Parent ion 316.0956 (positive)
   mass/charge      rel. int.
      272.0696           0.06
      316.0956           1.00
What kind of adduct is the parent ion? [M+H]+. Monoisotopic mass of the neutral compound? 315.0887. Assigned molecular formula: C15H14ClN5O. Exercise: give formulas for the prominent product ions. 272.0696 C13H11ClN5+. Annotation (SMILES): N#Cc1c(N)nc(N2CCOCC2)nc1-c1ccc(Cl)cc1. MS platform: Orbitrap ID-X. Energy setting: NCE 20%.
